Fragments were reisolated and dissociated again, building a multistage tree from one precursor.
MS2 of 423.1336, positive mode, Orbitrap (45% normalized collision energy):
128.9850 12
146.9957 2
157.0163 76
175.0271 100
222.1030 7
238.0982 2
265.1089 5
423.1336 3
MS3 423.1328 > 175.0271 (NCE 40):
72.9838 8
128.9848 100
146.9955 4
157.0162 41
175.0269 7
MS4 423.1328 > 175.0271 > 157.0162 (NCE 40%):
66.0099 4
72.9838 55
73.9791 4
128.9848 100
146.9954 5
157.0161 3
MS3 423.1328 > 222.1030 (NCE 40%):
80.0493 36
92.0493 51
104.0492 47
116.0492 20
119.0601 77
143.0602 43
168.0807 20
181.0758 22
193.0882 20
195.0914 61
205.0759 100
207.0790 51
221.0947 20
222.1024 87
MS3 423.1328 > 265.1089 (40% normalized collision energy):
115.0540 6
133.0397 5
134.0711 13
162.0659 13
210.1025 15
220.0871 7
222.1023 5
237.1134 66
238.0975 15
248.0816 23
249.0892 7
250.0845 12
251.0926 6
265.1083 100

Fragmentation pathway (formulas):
C21H20ClN6O2+ -(C7H8ClN3O2)-> C14H12N3+
C21H20ClN6O2+ -(C6H7ClN2O)-> C15H13N4O+
The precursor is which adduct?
[M+H]+
Molecular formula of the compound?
C21H19ClN6O2
In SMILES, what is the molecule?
CCn1cc(Cl)c(C(=O)N2CCc3c(nc4cc(-c5ccccc5)[nH]n4c3=O)C2)n1
